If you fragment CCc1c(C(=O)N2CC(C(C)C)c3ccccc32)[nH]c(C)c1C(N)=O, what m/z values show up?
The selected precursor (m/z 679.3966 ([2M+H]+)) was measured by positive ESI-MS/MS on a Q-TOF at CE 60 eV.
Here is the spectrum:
m/z	int
106.065	0.05
146.097	0.07
160.113	0.05
162.056	0.10
162.128	1.00
179.082	0.64
188.107	0.09
340.202	0.09
